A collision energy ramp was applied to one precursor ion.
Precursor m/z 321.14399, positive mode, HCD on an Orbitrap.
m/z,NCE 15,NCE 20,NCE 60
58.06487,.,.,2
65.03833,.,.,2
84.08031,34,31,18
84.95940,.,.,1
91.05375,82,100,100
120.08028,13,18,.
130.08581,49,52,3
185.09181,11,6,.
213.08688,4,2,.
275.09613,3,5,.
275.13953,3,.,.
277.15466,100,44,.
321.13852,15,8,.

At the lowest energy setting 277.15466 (C15H21N2O3+) is the base peak; at the highest, 91.05375 (C7H7+) is.
ADDUCT	[M+H]+
FRAGMENTS	277.15466 C15H21N2O3+, 185.09181 C8H13N2O3+, 130.08581 C6H12NO2+, 120.08028 C8H10N+, 91.05375 C7H7+, 84.08031 C5H10N+
FORMULA	C16H20N2O5
SMILES	CC1(C(=O)O)CCCN1C(=O)CNC(=O)OCc1ccccc1
